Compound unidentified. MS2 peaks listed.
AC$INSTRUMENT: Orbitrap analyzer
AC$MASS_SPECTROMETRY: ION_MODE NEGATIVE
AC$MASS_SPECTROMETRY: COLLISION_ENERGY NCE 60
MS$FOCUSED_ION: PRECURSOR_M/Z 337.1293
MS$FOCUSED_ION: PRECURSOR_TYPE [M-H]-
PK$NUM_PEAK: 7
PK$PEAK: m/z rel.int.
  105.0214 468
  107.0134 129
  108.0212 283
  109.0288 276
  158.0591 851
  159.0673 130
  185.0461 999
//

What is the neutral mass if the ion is [M-H]-? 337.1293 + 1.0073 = 338.1366 Da.
At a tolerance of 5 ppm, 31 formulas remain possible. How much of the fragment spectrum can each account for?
C11H15FN10O2 +0.7 ppm, 100%
C12H19N8O2P -0.8 ppm, 100%
C13H19ClN8O -1.4 ppm, 100%
C18H18N4O3 -3.9 ppm, 100%
C11H23F4N2O3P -4.9 ppm, 87%
Result: C18H18N4O3 (-3.9 ppm, RDBE 12). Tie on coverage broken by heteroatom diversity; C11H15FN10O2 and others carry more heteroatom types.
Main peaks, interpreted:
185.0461 C9H5N4O-, loss of C9H12O2
159.0673 C8H7N4-, loss of C10H10O3
158.0591 C8H6N4-, loss of C10H11O3
Fragment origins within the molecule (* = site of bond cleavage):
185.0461 *C(=O)Nc1cccc(-c2ncn[nH]2)c1
159.0673 *Nc1cccc(-c2ncn[nH]2)c1
158.0591 *Nc1cccc(-c2ncn[nH]2)c1
Pretty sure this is CCOc1ccc(C(=O)Nc2cccc(-c3ncn[nH]3)c2)cc1OC - formula checks out as C18H18N4O3.
Closely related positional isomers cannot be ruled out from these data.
